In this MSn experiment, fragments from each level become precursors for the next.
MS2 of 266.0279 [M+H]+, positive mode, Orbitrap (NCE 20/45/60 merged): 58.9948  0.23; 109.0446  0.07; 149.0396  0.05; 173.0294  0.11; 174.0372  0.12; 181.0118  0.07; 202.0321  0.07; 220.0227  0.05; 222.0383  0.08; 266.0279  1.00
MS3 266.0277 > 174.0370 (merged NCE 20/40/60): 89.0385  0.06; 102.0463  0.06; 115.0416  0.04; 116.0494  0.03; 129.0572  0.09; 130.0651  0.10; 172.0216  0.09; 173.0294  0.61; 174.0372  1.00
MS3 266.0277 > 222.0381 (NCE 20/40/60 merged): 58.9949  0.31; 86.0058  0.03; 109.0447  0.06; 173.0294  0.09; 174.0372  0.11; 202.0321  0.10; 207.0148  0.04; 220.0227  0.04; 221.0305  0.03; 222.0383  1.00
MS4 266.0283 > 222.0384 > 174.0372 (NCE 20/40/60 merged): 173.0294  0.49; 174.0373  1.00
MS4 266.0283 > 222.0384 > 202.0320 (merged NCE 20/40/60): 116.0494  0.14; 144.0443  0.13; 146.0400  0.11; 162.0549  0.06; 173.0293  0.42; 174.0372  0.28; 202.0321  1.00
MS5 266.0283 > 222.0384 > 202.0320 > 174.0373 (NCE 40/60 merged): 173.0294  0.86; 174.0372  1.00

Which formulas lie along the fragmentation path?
C12H9FNO3S+ -(C2HFO3)-> C10H8NS+
C12H9FNO3S+ -(CO2)-> C11H9FNOS+ -(CHFO)-> C10H8NS+
C12H9FNO3S+ -(CO2)-> C11H9FNOS+ -(FH)-> C11H8NOS+ -(CO)-> C10H8NS+
Formula	C12H8FNO3S
Smiles	O=C(O)c1cnc(C=Cc2ccc(O)c(F)c2)s1
